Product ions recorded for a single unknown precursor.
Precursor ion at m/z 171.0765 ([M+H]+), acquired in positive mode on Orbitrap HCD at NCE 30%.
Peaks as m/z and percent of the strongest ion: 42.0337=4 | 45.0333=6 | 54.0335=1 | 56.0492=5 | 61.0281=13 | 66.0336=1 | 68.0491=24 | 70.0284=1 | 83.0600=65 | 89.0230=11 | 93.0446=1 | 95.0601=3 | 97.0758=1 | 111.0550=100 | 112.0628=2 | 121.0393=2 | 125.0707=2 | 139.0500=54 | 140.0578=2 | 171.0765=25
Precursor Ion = C7H11N2O3+
Fragments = 139.0500 C6H7N2O2+, 111.0550 C5H7N2O+, 83.0600 C4H7N2+
Neutral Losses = CH4O (methanol) to 139.0500
Formula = C7H10N2O3
Rdbe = 4
Groups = carboxylic acid, methoxy, pyrazole
Smiles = COC(C(=O)O)c1cnn(C)c1
